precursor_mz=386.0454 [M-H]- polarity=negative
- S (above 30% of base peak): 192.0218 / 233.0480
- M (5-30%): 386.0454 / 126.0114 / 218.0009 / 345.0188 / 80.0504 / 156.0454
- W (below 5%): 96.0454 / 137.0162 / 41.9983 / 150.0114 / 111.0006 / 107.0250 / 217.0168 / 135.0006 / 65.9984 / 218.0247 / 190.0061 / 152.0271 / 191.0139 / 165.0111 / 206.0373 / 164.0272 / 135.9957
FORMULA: C19H15Cl2N3O2
PRECURSOR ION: C19H14Cl2N3O2-
DIAGNOSTIC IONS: 41.9983 = cyanate
GROUPS: amide; aniline nitrogen; benzene ring; aryl chloride
SMILES: Cc1cc(C(=CNc2ccc(Cl)cc2)C(=O)Nc2ccc(Cl)cc2)on1
NAME: CCMI
INSTRUMENT: Orbitrap ID-X, MSn scans merged into one pseudo-MS2
COLLISION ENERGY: merged NCE 20/30/40/60
